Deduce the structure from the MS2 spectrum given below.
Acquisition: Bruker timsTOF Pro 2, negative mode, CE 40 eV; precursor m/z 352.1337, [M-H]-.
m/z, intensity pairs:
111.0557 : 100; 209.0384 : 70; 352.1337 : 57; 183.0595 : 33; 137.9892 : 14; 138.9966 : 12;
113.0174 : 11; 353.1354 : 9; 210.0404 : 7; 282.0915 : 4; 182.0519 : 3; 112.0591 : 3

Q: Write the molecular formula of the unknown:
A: C16H23N3O4S
Q: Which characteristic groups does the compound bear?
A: amide; morpholine; thiazole
Q: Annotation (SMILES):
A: c1(NC(=O)C(C)C)nc(CC(=O)N2CCOCC23CCOC3)cs1
Q: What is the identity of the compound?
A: N-[4-(2-{2,9-dioxa-6-azaspiro[4.5]decan-6-yl}-2-oxoethyl)-1,3-thiazol-2-yl]-2-methylpropanamide
